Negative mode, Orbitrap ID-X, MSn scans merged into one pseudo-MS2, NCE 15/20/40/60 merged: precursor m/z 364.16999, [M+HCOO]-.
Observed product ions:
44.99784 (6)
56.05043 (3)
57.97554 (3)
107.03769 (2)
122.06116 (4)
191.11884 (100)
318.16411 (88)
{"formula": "C17H25N3OS", "smiles": "COc1cccc(N2CCN(C(=S)NC3CCCC3)CC2)c1", "name": "N-cyclopentyl-4-(3-methoxyphenyl)piperazine-1-carbothioamide"}
